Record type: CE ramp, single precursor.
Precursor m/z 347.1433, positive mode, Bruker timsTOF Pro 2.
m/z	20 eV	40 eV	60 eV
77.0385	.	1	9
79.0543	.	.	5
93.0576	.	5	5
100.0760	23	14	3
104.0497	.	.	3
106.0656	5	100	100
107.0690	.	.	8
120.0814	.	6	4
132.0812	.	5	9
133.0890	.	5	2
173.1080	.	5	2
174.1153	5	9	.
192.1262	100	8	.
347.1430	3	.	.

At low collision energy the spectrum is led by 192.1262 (C11H16N2O+); at high energy, 106.0656 (C7H8N+) takes over.
Note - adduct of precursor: [M+H]+
Note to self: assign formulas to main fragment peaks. 192.1262 C11H16N2O+, 106.0656 C7H8N+, 100.0760 C5H10NO+
What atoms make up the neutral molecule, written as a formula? C18H22N2O3S
Propose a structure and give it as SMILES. CC(=O)NCCCN(c1ccccc1)S(=O)(=O)c1cccc(C)c1
